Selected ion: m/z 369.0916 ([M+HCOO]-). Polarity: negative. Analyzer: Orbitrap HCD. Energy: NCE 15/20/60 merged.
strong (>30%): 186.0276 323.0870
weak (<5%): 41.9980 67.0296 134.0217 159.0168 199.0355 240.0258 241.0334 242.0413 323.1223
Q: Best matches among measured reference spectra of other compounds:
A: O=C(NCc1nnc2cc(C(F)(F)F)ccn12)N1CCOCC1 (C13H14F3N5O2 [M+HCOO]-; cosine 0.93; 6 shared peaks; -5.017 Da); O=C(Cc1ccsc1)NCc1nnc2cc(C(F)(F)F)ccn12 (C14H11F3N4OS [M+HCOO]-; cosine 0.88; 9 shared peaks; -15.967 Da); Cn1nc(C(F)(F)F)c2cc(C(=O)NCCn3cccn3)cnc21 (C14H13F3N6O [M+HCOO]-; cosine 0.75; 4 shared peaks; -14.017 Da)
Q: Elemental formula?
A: C13H11F3N6O
Q: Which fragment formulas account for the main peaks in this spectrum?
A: 323.0870 C13H10F3N6O-; 186.0276 C7H3F3N3-
Q: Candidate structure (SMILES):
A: O=C(Cn1ccnc1)NCc1nnc2cc(C(F)(F)F)ccn12
